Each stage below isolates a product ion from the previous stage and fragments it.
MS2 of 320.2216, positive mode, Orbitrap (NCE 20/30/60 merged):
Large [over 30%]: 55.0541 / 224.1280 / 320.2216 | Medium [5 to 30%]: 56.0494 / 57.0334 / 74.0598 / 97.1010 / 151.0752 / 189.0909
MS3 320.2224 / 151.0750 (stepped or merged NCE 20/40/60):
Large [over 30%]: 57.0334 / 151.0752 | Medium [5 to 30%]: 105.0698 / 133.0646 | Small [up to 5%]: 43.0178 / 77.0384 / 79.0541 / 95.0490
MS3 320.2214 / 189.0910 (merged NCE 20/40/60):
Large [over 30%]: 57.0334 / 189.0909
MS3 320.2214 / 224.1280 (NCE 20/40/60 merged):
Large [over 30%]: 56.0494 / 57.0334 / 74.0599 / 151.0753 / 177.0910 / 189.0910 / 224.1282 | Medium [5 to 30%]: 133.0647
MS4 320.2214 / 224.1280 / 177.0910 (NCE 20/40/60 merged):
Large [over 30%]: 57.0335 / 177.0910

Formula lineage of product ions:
C19H30NO3+, minus C10H19NO gives C9H11O2+
C19H30NO3+, minus C7H17NO gives C12H13O2+
C19H30NO3+, minus C7H12 gives C12H18NO3+, minus CH5NO gives C11H13O2+
What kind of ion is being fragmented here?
[M+H]+
Suggest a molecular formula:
C19H29NO3
Propose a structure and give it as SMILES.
OC(CNC1CCCCCC1)COc1ccc(C(=O)CC)cc1
